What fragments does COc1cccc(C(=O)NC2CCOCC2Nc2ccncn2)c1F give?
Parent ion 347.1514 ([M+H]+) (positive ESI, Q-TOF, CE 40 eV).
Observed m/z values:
strong (>30%): 96.0560 [C4H6N3+] 153.0349 [C8H6FO2+] 178.0977 [C9H12N3O+]
medium (5-30%): 83.0496 [C5H7O+] 108.0560 [C5H6N3+] 122.0717 [C6H8N3+] 125.0401 [C7H6FO+] 148.0874 [C8H10N3+] 150.0666 [C7H8N3O+] 160.0873 [C9H10N3+] 347.1521 [C17H20FN4O3+]
weak (<5%): 329.1412 [C17H18FN4O2+]
